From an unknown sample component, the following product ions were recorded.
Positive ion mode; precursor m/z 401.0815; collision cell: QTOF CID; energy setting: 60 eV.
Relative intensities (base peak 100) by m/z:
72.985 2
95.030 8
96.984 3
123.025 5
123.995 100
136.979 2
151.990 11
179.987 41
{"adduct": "[M+H]+", "neutral_mass": "400.0738", "formula": "C19H14ClFN4O3", "groups": "amide, benzene ring, aryl fluoride, aryl chloride", "smiles": "O=C(Nc1ccc(Cl)c(C(=O)NC2CC2)c1)c1noc(-c2cccc(F)c2)n1"}
